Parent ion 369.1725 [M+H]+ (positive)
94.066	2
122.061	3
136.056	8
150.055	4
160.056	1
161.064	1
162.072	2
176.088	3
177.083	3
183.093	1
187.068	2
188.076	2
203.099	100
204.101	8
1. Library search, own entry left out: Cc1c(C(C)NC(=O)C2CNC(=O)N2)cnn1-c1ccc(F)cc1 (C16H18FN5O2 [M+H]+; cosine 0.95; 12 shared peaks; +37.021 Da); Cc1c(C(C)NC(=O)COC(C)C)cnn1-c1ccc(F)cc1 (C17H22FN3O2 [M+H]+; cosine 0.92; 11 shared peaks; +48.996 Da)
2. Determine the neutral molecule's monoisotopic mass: 368.1649
3. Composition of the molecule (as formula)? C20H21FN4O2
4. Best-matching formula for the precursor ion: C20H22FN4O2+
5. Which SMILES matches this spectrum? Cc1c(C(C)NC(=O)c2onc3c2CCCC3)cnn1-c1ccc(F)cc1
6. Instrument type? Bruker timsTOF Pro 2
7. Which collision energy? 40 eV
8. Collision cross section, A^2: 197.1
